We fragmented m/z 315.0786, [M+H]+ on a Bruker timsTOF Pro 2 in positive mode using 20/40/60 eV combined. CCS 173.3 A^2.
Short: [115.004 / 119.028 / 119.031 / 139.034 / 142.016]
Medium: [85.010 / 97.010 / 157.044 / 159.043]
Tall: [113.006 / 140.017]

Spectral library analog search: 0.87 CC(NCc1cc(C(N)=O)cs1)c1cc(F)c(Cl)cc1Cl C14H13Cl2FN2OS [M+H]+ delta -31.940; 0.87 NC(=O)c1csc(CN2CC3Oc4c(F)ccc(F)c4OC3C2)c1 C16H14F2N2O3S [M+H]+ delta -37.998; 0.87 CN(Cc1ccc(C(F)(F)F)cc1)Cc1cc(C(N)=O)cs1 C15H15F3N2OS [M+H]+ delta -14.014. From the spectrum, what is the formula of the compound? C14H13F3N2OS. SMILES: c1c(C(N)=O)csc1CNC(C)c1cc(F)c(F)c(F)c1.
